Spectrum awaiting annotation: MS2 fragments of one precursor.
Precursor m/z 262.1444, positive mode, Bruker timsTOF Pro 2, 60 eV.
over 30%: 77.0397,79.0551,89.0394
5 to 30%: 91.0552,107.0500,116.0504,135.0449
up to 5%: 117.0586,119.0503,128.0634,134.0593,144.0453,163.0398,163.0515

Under [M+H]+, neutral M equals 262.1444 - 1.0073 = 261.1371 Da.
The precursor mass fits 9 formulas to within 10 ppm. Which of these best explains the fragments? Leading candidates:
C15H19NO3 +2.4 ppm, 99%
C9H20N5O2P +6.4 ppm, 65%
C13H16FN5 -7.1 ppm, 91%
m/z 107.0500: C7H7O+ (C15H19NO3); unassigned (C13H16FN5).
Since C15H19NO3 explains more fragment intensity than any rival, it was chosen (+2.4 ppm, RDBE 7).
Going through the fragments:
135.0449 C8H7O2+, loss of C7H13NO
119.0503 C8H7O+, loss of C7H13NO2
117.0586 C8H7N+, loss of C7H13O3
116.0504 C8H6N+, loss of C7H14O3
107.0500 C7H7O+, loss of C8H13NO2
91.0552 C7H7+, loss of C8H13NO3; benzyl/tropylium
89.0394 C7H5+, loss of C8H15NO3
79.0551 C6H7+, loss of C9H13NO3
77.0397 C6H5+, loss of C9H15NO3; phenyl
Fragment-to-structure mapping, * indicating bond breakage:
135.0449 *c1cccc(CC(=O)O)c1
107.0500 *C(=O)c1cccc(*)c1
91.0552 *Cc1cccc(*)c1
89.0394 *Cc1cccc(*)c1
Compound: CCN(CC1CC1)C(=O)c1cccc(CC(=O)O)c1; Formula: C15H19NO3
